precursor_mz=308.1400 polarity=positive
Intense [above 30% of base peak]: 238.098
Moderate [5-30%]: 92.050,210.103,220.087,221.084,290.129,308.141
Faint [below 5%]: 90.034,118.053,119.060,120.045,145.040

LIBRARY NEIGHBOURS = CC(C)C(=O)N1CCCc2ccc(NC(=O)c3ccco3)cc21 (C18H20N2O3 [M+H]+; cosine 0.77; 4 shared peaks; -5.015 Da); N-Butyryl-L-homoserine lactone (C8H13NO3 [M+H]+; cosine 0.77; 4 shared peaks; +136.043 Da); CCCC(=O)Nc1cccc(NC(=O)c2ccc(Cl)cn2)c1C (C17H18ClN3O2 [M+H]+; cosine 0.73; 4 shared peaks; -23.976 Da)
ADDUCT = [M+H]+
FORMULA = C18H17N3O2
FRAGMENTS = 238.098 C14H12N3O+, 220.087 C14H10N3+, 210.103 C13H12N3+
SMILES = CC(C)C(=O)Nc1ccccc1-c1nc2ccccc2[nH]c1=O
NAME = 2-methyl-N-[2-(3-oxo-3,4-dihydroquinoxalin-2-yl)phenyl]propanamide
INSTRUMENT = Bruker timsTOF Pro 2
COLLISION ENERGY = stepped 20/40/60 eV
CCS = 169.1
